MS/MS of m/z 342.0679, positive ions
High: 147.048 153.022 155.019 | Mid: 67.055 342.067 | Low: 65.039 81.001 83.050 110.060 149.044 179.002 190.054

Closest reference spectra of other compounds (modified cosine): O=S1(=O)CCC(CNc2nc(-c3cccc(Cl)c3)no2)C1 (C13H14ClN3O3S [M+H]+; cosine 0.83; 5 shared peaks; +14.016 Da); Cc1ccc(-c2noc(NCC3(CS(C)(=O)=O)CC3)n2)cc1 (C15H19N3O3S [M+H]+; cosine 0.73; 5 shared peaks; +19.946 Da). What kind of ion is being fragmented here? [M+H]+. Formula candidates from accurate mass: C14H16ClN3O3S (+1.6 ppm), C11H15F3N3O2PS (+9.2 ppm), C9H20Cl2F2N3O2P (-9.4 ppm); 106 CHNOPSFCl formulas within 10 ppm. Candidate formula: C14H16ClN3O3S. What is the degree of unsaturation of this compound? 8. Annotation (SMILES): CS(=O)(=O)CC1(CNc2nc(-c3ccc(Cl)cc3)no2)CC1. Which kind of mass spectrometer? Bruker timsTOF Pro 2. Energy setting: 20 eV. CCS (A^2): 175.8.
